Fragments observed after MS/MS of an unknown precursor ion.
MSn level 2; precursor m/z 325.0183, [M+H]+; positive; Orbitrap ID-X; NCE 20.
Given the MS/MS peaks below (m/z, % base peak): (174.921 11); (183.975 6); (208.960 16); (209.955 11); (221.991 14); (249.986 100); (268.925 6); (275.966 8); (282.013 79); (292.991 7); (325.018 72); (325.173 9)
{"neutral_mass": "324.0110", "precursor_ion": "C13H14BrN2O3+", "fragments": "282.013 C12H13BrNO2+, 275.966 C12H7BrNO2+, 249.986 C11H9BrNO+, 221.991 C10H9BrN+, 209.955 C8H5BrNO+", "neutral_losses": "CHNO (isocyanic acid) to 282.013", "formula": "C13H13BrN2O3", "rdbe": "8", "class": "Diazines / Pyrimidines and pyrimidine derivatives", "groups": "ester; methoxy; urea; benzene ring; aryl bromide", "smiles": "COC(=O)C1=C(C)NC(=O)NC1c1ccc(Br)cc1"}
